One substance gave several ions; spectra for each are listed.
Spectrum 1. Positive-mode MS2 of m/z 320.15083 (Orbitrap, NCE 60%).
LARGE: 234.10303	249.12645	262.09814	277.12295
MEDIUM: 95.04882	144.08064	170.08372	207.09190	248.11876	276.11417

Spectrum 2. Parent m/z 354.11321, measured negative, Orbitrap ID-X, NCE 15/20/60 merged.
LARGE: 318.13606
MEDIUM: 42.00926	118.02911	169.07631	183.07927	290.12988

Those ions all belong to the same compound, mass 319.1436 from 320.15083 as [M+H]+; 319.1438 from 354.11321 as [M+Cl]-.
Question: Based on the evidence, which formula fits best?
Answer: C18H17N5O
Question: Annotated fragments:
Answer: from the [M+H]+ precursor, 144.08064 C10H10N+, 95.04882 C6H7O+
Question: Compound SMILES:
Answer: COc1ccc(-n2nnnc2-c2c[nH]c3c(C)c(C)ccc23)cc1
Question: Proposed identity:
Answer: 3-[1-(4-methoxyphenyl)-1H-tetraazol-5-yl]-6,7-dimethyl-1H-indole
